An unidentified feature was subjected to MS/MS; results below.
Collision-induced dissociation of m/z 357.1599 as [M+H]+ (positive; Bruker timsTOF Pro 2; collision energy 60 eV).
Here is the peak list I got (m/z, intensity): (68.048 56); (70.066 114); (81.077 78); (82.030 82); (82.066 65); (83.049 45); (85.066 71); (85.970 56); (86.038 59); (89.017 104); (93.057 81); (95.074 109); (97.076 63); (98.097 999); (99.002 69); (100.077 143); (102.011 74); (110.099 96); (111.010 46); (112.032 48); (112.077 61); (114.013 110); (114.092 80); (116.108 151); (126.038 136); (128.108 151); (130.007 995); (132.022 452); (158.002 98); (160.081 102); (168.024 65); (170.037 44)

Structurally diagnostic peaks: 100.077 = methylene-morpholinium. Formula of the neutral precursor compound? C15H24N4O4S. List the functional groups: amide, thioether, morpholine. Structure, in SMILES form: CC1CN(C(=O)CSc2n[nH]c(=O)n2CC2CCCO2)CC(C)O1.
